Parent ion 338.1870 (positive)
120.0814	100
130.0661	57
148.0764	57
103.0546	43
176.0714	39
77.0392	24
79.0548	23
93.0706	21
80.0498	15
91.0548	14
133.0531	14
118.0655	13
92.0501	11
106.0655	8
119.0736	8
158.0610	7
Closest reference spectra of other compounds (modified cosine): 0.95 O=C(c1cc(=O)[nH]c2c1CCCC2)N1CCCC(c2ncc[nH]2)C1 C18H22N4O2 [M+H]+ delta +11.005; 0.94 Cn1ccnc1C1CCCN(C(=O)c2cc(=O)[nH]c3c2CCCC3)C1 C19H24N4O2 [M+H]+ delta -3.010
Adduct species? [M+H]+
What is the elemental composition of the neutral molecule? C20H23N3O2
Output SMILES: O=C(c1cc(=O)[nH]c2c1CCCC2)N1CCCC(c2ccccn2)C1
Compound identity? 4-[3-(pyridin-2-yl)piperidine-1-carbonyl]-1,2,5,6,7,8-hexahydroquinolin-2-one
MS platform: Bruker timsTOF Pro 2
Energy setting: 60 eV
Collision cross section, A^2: 182.5
